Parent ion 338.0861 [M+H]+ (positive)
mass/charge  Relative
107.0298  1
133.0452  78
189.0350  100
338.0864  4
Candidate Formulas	C16H16FNO4S (+1.2 ppm), C10H18F3NO6S (-5.5 ppm), C14H22Cl2NO2P (+6.8 ppm), C9H17ClN7O3P (-9.1 ppm); 82 CHNOPSFCl formulas within 10 ppm
Formula	C16H16FNO4S
Smiles	CC1CN(C(=O)c2ccc(-c3ccccc3F)o2)CCS1(=O)=O
Instrument	Bruker timsTOF Pro 2
Collision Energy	stepped 20/40/60 eV
Ccs	177.1
